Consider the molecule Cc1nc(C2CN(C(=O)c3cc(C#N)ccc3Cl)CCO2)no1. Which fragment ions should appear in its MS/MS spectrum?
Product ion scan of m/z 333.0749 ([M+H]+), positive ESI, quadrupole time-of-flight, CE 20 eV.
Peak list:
111.0557 50 = C5H7N2O+ | 163.9905 614 = C8H3ClNO+ | 249.0431 355 = C12H10ClN2O2+ | 291.0648 999 = C13H12ClN4O2+ | 333.0749 137 = C15H14ClN4O3+.
